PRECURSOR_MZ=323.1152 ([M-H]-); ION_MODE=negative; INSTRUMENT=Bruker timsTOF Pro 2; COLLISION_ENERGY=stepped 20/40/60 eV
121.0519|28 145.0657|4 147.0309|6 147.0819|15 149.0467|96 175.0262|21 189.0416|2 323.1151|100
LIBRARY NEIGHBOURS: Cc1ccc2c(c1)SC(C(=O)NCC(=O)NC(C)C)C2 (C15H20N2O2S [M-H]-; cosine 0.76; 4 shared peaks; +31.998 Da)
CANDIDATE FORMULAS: C17H16N4O3 (+0.7 ppm), C17H24O2S2 (+2.2 ppm), C11H22Cl2N6O (-2.3 ppm), C11H17N8O2P (+3.9 ppm), C12H25ClN4S2 (+4.8 ppm); 51 CHNOPSFCl formulas within 10 ppm
FORMULA: C17H16N4O3
FRAGMENTS: 175.0262 C7H3N4O2-, 149.0467 C6H5N4O-, 147.0819 C10H11O-, 147.0309 C6H3N4O-, 121.0519 C5H5N4-
GROUPS: amide, benzene ring, furan
SMILES: Cc1cc2c(cc1C)OC(C(=O)Nc1nnc(-c3ccoc3)[nH]1)C2
NAME: N-[5-(furan-3-yl)-4H-1,2,4-triazol-3-yl]-5,6-dimethyl-2,3-dihydro-1-benzofuran-2-carboxamide
